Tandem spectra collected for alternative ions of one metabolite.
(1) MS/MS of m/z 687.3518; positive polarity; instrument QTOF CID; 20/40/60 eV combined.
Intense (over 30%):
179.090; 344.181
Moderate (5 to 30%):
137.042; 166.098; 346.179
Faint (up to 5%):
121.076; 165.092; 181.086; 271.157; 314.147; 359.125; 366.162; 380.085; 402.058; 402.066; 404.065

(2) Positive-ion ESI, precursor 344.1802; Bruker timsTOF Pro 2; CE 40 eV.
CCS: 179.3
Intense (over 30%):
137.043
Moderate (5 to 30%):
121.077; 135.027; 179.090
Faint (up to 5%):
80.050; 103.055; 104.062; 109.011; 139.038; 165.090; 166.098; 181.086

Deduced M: 343.1723 from 687.3518 as [2M+H]+; 343.1729 from 344.1802 as [M+H]+.
Q: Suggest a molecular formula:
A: C19H25N3OS
Q: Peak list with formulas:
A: from the [M+H]+ precursor, 179.090 C11H15S+; 137.043 C8H9S+; 135.027 C8H7S+; 121.077 C7H9N2+; 103.055 C8H7+
Q: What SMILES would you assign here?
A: CC(C)Sc1ccc(C(C)NC(=O)N(C)Cc2ccncc2)cc1
